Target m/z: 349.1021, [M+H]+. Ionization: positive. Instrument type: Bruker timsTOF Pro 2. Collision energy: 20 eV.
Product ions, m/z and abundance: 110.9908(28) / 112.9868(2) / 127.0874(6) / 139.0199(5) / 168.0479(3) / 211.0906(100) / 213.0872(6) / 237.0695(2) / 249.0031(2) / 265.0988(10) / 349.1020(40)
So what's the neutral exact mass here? 348.0944. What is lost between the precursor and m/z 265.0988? C4H4S. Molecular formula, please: C17H17FN2O3S. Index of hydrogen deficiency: 10. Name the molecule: 3-fluoro-2-[4-(thiophene-2-carbonyl)-1,4-diazepane-1-carbonyl]phenol. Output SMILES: O=C(c1cccs1)N1CCCN(C(=O)c2c(O)cccc2F)CC1.
